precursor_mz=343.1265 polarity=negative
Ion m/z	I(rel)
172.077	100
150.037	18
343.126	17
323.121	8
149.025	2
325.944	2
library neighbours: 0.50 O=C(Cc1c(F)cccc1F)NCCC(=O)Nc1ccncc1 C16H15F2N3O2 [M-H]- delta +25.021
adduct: [M-H]-
formula: C19H18F2N2O2
precursor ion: C19H17F2N2O2-
smiles: CC(NC(=O)Cc1c(F)cccc1F)c1ccc2c(c1)CCC(=O)N2
instrument: Bruker timsTOF Pro 2
collision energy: 20 eV
ccs: 184.3
